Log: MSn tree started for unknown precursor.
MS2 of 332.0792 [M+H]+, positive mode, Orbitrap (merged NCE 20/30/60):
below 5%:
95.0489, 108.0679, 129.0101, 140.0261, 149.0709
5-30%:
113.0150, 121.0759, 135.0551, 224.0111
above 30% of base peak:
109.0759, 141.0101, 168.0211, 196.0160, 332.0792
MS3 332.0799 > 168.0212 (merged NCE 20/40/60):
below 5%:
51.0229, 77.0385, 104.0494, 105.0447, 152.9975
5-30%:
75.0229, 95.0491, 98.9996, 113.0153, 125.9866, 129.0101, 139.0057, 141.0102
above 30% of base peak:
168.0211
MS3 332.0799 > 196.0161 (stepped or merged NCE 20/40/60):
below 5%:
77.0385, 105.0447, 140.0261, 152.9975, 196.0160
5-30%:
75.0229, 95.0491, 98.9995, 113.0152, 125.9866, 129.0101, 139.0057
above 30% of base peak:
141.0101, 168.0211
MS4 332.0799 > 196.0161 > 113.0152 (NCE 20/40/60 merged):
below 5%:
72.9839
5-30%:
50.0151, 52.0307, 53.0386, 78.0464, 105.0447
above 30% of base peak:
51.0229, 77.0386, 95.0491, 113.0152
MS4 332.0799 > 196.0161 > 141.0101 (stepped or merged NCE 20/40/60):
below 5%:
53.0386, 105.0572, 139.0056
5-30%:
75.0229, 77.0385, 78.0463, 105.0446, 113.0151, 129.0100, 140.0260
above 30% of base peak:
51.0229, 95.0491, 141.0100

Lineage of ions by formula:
C16H15ClN3O3+ -(C8H8N2O2)-> C8H7ClNO+
C16H15ClN3O3+ -(C7H8N2O)-> C9H7ClNO2+ -(C3HNO2)-> C6H6Cl+
C16H15ClN3O3+ -(C7H8N2O)-> C9H7ClNO2+ -(C2HNO)-> C7H6ClO+
FORMULA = C16H14ClN3O3
SMILES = Cc1ccncc1NC(=O)CN1C(=O)COc2ccc(Cl)cc21
NAME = 2-(6-chloro-3-oxo-2,3-dihydro-4H-1,4-benzoxazin-4-yl)-N-(4-methylpyridin-3-yl)acetamide
